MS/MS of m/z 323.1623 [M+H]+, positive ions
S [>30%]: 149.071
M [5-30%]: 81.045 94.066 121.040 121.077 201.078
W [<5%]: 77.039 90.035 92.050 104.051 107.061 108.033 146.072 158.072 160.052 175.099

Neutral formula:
C17H18N6O
Proposed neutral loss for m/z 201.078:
C7H10N2
Groups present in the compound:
amide; benzene ring; pyrazole
Assigned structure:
Cn1cnnc1-c1cccc(NC(=O)c2cnn3c2CCCC3)c1
MS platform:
Bruker timsTOF Pro 2
Collision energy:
60 eV
Collision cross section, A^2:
185.7
